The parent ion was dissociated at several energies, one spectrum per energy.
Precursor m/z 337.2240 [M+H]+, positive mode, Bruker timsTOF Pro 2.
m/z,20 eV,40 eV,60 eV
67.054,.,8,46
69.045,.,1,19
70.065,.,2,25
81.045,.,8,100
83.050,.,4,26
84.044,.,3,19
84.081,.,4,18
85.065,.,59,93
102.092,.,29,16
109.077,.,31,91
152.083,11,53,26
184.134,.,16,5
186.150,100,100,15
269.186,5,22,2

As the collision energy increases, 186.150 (C10H20NO2+) gives way to 81.045 (C4H5N2+) as the dominant ion.
Question: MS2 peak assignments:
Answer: 269.186 C14H25N2O3+; 186.150 C10H20NO2+; 184.134 C10H18NO2+; 152.083 C7H10N3O+; 109.077 C6H9N2+; 102.092 C5H12NO+; 85.065 C5H9O+; 84.081 C5H10N+
Question: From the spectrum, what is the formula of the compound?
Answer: C17H28N4O3
Question: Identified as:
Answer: 1,1-bis[(oxolan-2-yl)methyl]-3-[1-(1H-pyrazol-1-yl)propan-2-yl]urea
Question: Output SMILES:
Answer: CC(Cn1cccn1)NC(=O)N(CC1CCCO1)CC1CCCO1
